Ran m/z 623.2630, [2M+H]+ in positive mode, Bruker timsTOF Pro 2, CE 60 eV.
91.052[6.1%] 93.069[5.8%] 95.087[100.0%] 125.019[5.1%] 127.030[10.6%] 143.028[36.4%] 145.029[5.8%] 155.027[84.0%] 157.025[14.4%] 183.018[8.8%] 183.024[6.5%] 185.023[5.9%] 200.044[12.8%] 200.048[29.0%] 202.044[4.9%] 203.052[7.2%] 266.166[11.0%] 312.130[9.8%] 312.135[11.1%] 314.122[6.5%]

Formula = C16H22ClNO3
Precursor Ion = C32H45Cl2N2O6+
Fragments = 200.048 C9H11ClNO2+; 155.027 C8H8ClO+; 95.087 C7H11+
Smiles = O(CC(=O)NC1CCC(CO)CC1)c1cccc(Cl)c1C
Name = 2-(3-chloro-2-methylphenoxy)-N-[(1s,4s)-4-(hydroxymethyl)cyclohexyl]acetamide
